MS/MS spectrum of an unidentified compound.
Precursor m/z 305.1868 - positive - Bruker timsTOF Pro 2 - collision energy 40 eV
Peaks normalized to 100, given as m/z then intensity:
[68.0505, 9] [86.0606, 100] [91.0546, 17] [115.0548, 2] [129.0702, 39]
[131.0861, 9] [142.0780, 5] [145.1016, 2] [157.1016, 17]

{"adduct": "[M+H]+", "formula": "C17H24N2O3", "smiles": "O=C(NCC1(c2ccccc2)CCOCC1)C1CC(O)CN1"}
